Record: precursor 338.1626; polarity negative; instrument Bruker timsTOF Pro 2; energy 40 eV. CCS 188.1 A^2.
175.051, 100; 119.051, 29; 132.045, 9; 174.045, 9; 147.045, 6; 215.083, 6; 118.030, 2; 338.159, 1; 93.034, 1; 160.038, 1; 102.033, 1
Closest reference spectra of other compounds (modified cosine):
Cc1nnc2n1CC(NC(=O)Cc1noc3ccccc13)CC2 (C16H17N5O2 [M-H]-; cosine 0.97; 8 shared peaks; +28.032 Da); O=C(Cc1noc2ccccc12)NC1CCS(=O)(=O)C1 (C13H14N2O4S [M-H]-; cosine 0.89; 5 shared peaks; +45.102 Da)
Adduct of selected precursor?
[M-H]-
What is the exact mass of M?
339.1695
Formula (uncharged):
C18H21N5O2
Interpreted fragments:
215.083 C12H11N2O2-; 175.051 C9H7N2O2-; 132.045 C8H6NO-
How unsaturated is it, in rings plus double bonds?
11
Identify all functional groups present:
amide, benzene ring
Propose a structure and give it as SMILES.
CC(C)c1nnc2n1CC(NC(=O)Cc1noc3ccccc13)CC2
